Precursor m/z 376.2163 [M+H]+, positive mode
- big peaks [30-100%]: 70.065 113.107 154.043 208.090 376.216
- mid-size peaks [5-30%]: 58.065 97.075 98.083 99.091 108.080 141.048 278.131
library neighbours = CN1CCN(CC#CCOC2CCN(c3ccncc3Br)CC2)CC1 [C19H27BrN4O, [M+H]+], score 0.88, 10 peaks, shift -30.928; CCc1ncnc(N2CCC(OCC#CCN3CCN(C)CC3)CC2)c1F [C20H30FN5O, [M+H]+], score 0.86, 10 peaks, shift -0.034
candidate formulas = C19H29N5OS (-0.7 ppm), C13H32Cl2FN7 (+2.7 ppm), C14H24F3N9 (-4.4 ppm); 19 CHNOPSFCl formulas within 5 ppm
formula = C19H29N5OS
groups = tertiary amine; piperidine; piperazine; alkyne
smiles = C1CN(C)CCN1CC#CCOC1CCN(c2nc(C3CC3)ns2)CC1
instrument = Orbitrap ID-X
collision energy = NCE 45
